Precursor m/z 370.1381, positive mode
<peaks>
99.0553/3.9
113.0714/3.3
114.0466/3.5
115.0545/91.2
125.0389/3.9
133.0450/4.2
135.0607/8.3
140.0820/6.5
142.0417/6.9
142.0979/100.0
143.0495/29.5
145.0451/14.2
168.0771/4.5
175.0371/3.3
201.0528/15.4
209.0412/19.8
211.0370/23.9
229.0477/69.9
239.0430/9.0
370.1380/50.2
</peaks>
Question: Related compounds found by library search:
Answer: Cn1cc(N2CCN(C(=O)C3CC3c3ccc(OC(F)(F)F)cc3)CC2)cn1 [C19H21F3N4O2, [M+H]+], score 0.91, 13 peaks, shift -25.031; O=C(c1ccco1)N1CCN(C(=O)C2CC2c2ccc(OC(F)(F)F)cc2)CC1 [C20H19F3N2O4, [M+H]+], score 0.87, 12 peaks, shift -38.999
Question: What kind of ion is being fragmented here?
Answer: [M+H]+
Question: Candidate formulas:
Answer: C11H24Cl2F3N5O (-0.5 ppm), C17H18F3N3O3 (+2.2 ppm), C15H23F3NO4P (-2.3 ppm), C11H23ClF3N3O5 (+8.1 ppm); 93 CHNOPSFCl formulas within 10 ppm
Question: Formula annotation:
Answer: C17H18F3N3O3
Question: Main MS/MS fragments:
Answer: 229.0477 C11H8F3O2+; 211.0370 C11H6F3O+; 143.0495 C10H7O+; 142.0979 C6H12N3O+; 115.0545 C9H7+
Question: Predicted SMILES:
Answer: O=C(C1CC1c1ccc(OC(F)(F)F)cc1)N1CCN2C(=O)NCC2C1
Question: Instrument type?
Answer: Bruker timsTOF Pro 2
Question: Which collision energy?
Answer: stepped 20/40/60 eV
Question: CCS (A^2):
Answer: 187.7
